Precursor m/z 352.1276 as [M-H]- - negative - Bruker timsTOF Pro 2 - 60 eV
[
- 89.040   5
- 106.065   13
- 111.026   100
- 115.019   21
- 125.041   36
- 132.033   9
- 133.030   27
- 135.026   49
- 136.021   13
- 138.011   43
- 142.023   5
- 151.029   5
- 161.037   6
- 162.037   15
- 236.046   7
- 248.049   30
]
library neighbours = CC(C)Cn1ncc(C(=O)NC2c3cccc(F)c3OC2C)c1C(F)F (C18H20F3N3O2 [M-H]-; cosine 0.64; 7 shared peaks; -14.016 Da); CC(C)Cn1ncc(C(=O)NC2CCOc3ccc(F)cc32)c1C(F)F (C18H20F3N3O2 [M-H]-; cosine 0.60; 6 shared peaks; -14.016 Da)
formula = C17H18F3N3O2
precursor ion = C17H17F3N3O2-
fragments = 138.011 C5HFN3O-, 135.026 C8H4FO-, 125.041 C7H6FO-, 115.019 C8H3O-, 111.026 C6H4FO-
smiles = CC(C)Cn1ncc(C(=O)NC2COc3cccc(F)c32)c1C(F)F
